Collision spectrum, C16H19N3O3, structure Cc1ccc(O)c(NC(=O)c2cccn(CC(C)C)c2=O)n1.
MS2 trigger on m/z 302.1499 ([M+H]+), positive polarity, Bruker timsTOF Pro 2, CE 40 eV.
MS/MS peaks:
94.029:0.09 [C5H4NO+]
122.024:1.00 [C6H4NO2+]
178.087:0.17 [C10H12NO2+]
228.077:0.07 [C12H10N3O2+]
CCS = 171.0
